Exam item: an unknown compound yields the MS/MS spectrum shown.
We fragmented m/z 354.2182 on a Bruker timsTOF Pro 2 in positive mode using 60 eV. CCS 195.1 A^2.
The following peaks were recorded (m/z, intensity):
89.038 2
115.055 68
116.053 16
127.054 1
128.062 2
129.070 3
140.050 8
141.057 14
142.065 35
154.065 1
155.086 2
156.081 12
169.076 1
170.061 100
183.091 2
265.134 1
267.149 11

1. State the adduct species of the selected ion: [M+H]+
2. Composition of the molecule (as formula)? C21H27N3O2
3. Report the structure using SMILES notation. N#CC1(c2ccc(C(=O)N3CCCCC3CN3CCOCC3)cc2)CC1
